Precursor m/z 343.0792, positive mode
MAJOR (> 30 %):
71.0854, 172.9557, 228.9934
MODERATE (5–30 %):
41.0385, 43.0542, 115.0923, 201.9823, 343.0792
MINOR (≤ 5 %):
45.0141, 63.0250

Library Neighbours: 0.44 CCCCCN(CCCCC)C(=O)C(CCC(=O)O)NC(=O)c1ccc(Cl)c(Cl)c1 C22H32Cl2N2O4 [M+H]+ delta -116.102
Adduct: [M+H-H2O]+
Formula: C14H19BCl2N2O4
Fragments: 228.9934 C9H7Cl2N2O+, 201.9823 C8H6Cl2NO+, 172.9557 C7H3Cl2O+, 115.0923 C5H12BO2+, 71.0854 C5H11+, 45.0141 BH2O2+, 43.0542 C3H7+, 41.0385 C3H5+
Class: Benzoic acids and derivatives
Smiles: CC(C)CC(NC(=O)CNC(=O)c1cc(Cl)ccc1Cl)B(O)O
Name: Ixazomib
Instrument: Orbitrap ID-X
Collision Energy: stepped or merged NCE 20/30/60
